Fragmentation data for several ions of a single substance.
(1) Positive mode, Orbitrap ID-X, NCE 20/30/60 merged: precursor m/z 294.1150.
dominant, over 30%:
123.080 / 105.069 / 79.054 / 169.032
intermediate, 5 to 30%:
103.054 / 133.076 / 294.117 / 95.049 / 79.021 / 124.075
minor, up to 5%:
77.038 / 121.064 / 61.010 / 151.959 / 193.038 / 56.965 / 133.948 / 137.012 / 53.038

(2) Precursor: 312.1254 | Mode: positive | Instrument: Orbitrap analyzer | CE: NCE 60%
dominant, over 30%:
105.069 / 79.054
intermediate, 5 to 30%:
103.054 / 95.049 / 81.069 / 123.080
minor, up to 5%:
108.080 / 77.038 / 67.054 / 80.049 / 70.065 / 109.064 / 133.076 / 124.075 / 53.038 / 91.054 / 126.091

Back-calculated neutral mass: 311.1183 from 294.1150 as [M+H-H2O]+; 311.1181 from 312.1254 as [M+H]+.
1. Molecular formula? C15H21NO4S
2. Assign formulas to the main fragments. from the [M+H-H2O]+ precursor, 169.032 C8H9O2S+, 105.069 C8H9+, 103.054 C8H7+, 95.049 C6H7O+, 79.054 C6H7+
3. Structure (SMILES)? N1(S(=O)(=O)c2cc(C)ccc2C)CCCC1CCC(=O)O
